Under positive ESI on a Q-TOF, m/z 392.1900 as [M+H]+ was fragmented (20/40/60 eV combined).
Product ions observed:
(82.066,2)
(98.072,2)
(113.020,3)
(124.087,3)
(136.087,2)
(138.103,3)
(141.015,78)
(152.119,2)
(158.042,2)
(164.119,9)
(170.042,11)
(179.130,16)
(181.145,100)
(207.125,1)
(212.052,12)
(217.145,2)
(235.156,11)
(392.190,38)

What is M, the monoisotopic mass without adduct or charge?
391.1820
Which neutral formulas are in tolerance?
C19H23F2N5O2 (+1.9 ppm), C15H28F3NO7 (+2.4 ppm), C14H23F6N5O (+5.2 ppm), C19H28F3NO2S (+8.8 ppm); 79 CHNOPSFCl formulas within 10 ppm
Neutral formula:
C19H23F2N5O2
Formula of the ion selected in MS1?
C19H24F2N5O2+
Fragmentation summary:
235.156 C12H19N4O+, 212.052 C10H8F2NO2+, 170.042 C8H6F2NO+, 164.119 C9H14N3+, 141.015 C7H3F2O+
Compound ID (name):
N-{3-[4-(5-ethyl-1H-1,2,4-triazol-3-yl)piperidin-1-yl]-3-oxopropyl}-2,4-difluorobenzamide
Structural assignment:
CCc1nc(C2CCN(C(=O)CCNC(=O)c3ccc(F)cc3F)CC2)n[nH]1
